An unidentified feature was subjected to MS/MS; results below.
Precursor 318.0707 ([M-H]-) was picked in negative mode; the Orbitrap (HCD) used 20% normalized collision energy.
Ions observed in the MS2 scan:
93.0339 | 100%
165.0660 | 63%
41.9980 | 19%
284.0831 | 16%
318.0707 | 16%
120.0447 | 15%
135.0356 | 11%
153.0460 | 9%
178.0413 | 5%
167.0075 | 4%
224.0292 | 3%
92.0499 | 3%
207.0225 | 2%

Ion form [M-H]-; neutral M computed as 318.0707 + 1.0073 = 319.0780.
Within 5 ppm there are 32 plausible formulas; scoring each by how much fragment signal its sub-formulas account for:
C12H12F3N3O4 0.0 ppm, 91%
C10H17N5O3S2 +2.2 ppm, 83%
C15H14FN3O2S -3.4 ppm, 100%
C15H11F2N3O3 +3.5 ppm, 91%
We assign C15H14FN3O2S, which fits the MS/MS peaks best (-3.4 ppm; RDBE = 10).
Taking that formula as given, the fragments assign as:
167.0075 C7H4FN2S-, loss of C8H9NO2
165.0660 C8H9N2O2-, loss of C7H4FNS
120.0447 C7H6NO-, loss of C8H7FN2OS
93.0339 C6H5O-, loss of C9H8FN3OS
41.9980 CNO-, loss of C14H13FN2OS; cyanate
Bond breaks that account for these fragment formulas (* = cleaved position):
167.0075 *NC(=S)Nc1ccc(F)cc1
165.0660 *NNC(=O)COc1ccccc1
93.0339 *Oc1ccccc1
Verdict: N-(4-fluorophenyl)-2-(phenoxyacetyl)hydrazinecarbothioamide, formula C15H14FN3O2S, SMILES O=C(COc1ccccc1)NNC(=S)Nc1ccc(F)cc1.
